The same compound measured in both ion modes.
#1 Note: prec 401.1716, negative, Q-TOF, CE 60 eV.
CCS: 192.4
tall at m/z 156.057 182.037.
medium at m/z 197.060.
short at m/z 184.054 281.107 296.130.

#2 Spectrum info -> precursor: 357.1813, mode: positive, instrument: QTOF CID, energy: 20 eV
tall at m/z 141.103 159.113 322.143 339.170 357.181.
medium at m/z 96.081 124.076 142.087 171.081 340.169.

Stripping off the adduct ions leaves 356.1734 from 401.1716 as [M+HCOO]-; 356.1740 from 357.1813 as [M+H]+.
{"formula": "C20H24N2O4", "fragments": "from the [M+H]+ precursor, 339.170 C20H23N2O3+; 322.143 C20H20NO3+; 171.081 C12H11O+; 159.113 C7H15N2O2+; 141.103 C7H13N2O+", "smiles": "COc1ccc2cccc(CC(=O)N3CCCC(O)(CC(N)=O)C3)c2c1"}
